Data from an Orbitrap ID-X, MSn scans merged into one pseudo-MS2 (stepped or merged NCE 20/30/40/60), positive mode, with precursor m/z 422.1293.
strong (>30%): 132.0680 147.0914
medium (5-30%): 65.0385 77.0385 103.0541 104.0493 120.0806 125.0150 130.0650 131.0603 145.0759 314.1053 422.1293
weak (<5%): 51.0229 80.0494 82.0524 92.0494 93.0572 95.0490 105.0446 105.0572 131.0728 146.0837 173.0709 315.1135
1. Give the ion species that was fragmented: [M+H]+
2. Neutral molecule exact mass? 421.1227
3. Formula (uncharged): C20H24ClN3O3S
4. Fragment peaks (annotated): 314.1053 C17H17ClN3O+, 147.0914 C9H11N2+, 132.0680 C8H8N2+, 131.0603 C8H7N2+, 130.0650 C9H8N+, 125.0150 C7H6Cl+, 104.0493 C7H6N+, 103.0541 C8H7+
5. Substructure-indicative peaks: 125.0150 = chlorobenzyl, 77.0385 = phenyl
6. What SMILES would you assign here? C(C)CS(=O)(=O)N1CCCc2cc(NC(=O)NCc3ccc(Cl)cc3)ccc21
